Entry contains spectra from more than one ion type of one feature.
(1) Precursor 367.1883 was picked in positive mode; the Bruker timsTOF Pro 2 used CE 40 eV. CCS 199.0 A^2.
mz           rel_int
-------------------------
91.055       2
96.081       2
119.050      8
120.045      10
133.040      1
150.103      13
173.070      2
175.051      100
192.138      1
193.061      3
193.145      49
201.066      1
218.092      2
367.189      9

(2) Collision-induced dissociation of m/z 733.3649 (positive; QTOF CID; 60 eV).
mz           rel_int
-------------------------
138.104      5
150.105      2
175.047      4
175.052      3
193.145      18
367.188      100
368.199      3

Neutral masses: 366.1810 from 367.1883 as [M+H]+, 366.1788 from 733.3649 as [2M+H]+.
{"formula": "C19H22N6O2", "fragments": "from the [2M+H]+ precursor, 367.188 C19H23N6O2+; 193.145 C10H17N4+; 138.104 C7H12N3+", "smiles": "Cc1ccc(-c2cc(C(=O)N3CCn4c(nnc4C4CCCC4)C3)[nH]n2)o1", "name": "5-{3-cyclopentyl-5H,6H,7H,8H-[1,2,4]triazolo[4,3-a]pyrazine-7-carbonyl}-3-(5-methylfuran-2-yl)-1H-pyrazole"}
